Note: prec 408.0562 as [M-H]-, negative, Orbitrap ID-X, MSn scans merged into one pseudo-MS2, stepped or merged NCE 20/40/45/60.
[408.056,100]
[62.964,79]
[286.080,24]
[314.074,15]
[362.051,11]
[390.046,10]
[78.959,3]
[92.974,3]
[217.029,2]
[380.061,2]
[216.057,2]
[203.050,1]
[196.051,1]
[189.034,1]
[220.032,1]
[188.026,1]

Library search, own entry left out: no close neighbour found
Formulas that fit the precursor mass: C15H18Cl2F5NO2 (0.0 ppm), C13H23Cl2F2N3OS2 (+1.7 ppm), C13H17ClFN5O5S (+2.9 ppm), C14H15F3N3O6P (-3.9 ppm); 111 CHNOPSFCl formulas within 5 ppm
Give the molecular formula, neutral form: C14H15F3N3O6P
Mass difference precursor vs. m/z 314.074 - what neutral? CH3O3P
Which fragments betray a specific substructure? 78.959 = metaphosphate
Proposed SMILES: O=c1[nH]c2cc(C(F)(F)F)c(N3CCOCC3)cc2n(CP(=O)(O)O)c1=O
What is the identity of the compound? Fanapanel
